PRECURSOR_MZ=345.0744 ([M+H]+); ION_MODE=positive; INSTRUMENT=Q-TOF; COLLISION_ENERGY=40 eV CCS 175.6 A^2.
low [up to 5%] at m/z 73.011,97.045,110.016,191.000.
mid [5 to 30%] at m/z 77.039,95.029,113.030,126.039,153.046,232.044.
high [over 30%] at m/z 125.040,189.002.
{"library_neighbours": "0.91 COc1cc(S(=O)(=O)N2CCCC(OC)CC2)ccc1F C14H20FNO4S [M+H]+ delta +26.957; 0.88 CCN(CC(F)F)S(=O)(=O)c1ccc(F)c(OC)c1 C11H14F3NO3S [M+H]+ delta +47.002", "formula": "C14H17FN2O3S2", "rdbe": "7", "smiles": "c1(OC)cc(S(=O)(=O)N(C)CCc2ncc(C)s2)ccc1F"}
